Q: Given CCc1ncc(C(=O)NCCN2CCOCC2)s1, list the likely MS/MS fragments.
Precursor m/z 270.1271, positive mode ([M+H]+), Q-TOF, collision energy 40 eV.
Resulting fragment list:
strong (>30%): 112.022 [C5H6NS+] 140.017 [C6H6NOS+] 183.059 [C8H11N2OS+]
weak (<5%): 185.057 114.092 [C6H12NO+]
CCS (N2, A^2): 163.8
